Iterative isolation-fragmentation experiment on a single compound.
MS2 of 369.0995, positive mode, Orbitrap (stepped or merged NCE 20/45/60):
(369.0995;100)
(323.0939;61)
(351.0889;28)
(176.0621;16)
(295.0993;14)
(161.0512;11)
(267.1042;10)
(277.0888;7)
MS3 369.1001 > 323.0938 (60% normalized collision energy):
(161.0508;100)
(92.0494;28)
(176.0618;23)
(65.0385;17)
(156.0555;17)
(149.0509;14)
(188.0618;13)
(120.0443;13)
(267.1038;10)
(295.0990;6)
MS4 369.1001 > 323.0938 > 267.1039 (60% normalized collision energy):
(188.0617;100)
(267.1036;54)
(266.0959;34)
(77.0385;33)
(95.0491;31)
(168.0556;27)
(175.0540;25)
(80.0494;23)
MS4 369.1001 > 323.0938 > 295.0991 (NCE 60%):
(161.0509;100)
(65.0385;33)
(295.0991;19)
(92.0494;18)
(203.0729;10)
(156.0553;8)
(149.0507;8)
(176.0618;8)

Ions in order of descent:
C18H14FN4O4+ -(CH2O2)-> C17H12FN4O2+ -(C2O2)-> C15H12FN4+
C18H14FN4O4+ -(CH2O2)-> C17H12FN4O2+ -(CO)-> C16H12FN4O+
{"adduct": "[M+H]+", "formula": "C18H13FN4O4", "smiles": "O=C(O)c1ccc(Nc2nc(Nc3cccc(C(=O)O)c3)ncc2F)cc1"}
